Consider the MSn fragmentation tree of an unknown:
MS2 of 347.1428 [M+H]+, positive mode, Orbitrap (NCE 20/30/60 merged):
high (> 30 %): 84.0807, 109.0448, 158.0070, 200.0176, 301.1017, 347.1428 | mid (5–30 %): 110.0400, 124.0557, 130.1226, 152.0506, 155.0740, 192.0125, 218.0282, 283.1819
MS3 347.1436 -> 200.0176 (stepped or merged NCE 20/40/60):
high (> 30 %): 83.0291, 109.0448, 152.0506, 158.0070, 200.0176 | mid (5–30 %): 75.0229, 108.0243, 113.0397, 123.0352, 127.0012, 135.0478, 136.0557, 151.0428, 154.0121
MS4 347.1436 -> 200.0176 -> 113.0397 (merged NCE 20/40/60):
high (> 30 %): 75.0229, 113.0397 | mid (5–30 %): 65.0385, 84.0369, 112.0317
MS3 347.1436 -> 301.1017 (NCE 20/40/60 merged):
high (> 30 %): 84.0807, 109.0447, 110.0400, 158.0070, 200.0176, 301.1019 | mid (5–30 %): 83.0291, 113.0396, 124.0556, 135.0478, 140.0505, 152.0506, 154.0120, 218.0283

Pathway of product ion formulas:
C15H24FN2O4S+ -(C7H17NO2)-> C8H7FNO2S+
C15H24FN2O4S+ -(C2H6O)-> C13H18FN2O3S+
{"formula": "C15H23FN2O4S", "smiles": "CCOC1CCCN(S(=O)(=O)c2cc(F)ccc2NCCO)C1"}
